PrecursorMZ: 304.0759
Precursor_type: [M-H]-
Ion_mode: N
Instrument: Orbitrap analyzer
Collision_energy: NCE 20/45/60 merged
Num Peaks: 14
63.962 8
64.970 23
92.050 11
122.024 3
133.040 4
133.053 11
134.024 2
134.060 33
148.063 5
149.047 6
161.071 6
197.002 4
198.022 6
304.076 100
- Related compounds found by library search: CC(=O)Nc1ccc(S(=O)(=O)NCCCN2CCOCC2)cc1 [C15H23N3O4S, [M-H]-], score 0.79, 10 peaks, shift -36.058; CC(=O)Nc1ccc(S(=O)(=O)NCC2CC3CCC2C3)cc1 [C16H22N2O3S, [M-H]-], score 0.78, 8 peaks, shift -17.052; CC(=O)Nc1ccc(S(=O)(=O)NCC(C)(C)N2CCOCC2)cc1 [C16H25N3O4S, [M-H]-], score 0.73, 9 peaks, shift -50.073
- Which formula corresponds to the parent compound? C14H15N3O3S
- What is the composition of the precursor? C14H14N3O3S-
- Label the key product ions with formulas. 134.060 C8H8NO-; 92.050 C6H6N-; 64.970 HO2S-
- Structure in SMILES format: CC(=O)Nc1ccc(S(=O)(=O)NCc2cccnc2)cc1
